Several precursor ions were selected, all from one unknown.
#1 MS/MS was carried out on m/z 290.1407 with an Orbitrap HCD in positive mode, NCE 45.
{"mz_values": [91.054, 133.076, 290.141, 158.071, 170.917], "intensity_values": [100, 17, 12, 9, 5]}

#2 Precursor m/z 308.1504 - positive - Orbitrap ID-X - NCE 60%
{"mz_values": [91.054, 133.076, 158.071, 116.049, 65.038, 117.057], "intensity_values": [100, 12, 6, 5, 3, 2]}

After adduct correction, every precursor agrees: 307.1440 from 290.1407 as [M+H-H2O]+, 307.1431 from 308.1504 as [M+H]+.
formula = C17H17N5O
fragments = from the [M+H-H2O]+ precursor, 158.071 C9H8N3+, 91.054 C7H7+
name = Ogerin
smiles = c1ccc(-c2nc(N)nc(NCc3ccccc3)n2)c(CO)c1
